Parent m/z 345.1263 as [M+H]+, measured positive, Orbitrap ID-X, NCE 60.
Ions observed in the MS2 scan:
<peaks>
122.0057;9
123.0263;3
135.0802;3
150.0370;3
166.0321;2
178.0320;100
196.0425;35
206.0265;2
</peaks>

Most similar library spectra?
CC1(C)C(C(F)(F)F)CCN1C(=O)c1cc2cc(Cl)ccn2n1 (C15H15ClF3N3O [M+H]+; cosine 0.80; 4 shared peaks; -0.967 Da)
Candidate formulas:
C10H24N4O5S2 (+0.6 ppm), C18H20N2O3S (-1.3 ppm), C26H16O (-3.2 ppm), C18H18ClFN4 (-4.0 ppm); 40 CHNOPSFCl formulas within 5 ppm
Neutral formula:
C18H20N2O3S
Assign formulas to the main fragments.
196.0425 C9H10NO2S+, 178.0320 C9H8NOS+, 150.0370 C8H8NS+, 135.0802 C9H11O+, 122.0057 C6H4NS+
Key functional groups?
amide; benzene ring; thiophene
Assigned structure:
Cc1cc(C)cc(OCC(=O)Nc2sc3c(c2C(N)=O)CCC3)c1
Any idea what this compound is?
2-{[(3,5-dimethylphenoxy)acetyl]amino}-5,6-dihydro-4H-cyclopenta[b]thiophene-3-carboxamide
